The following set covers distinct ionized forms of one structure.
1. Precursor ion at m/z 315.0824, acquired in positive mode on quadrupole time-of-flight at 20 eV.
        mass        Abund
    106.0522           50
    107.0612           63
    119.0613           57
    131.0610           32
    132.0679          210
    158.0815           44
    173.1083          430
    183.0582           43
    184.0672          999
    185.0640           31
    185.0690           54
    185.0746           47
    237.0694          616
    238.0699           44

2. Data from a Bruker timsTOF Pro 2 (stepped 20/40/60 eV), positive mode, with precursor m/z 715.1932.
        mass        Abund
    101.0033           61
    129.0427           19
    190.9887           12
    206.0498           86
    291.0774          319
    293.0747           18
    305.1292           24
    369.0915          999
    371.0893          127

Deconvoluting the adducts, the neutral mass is 346.1013 from 315.0824 as [M+H-CH3OH]+, 346.1020 from 715.1932 as [2M+Na]+.
Q: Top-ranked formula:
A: C14H22N2O4S2
Q: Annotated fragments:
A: from the [2M+Na]+ precursor, 369.0915 C14H22N2NaO4S2+, 101.0033 C2H6NaOS+
Q: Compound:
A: 2-cyclopropyl-N-(2-{[dimethyl(oxo)-lambda6-sulfanylidene]amino}phenyl)-2-methoxyethane-1-sulfonamide
Q: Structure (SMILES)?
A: O=S(=O)(CC(OC)C1CC1)Nc1ccccc1N=S(C)(C)=O
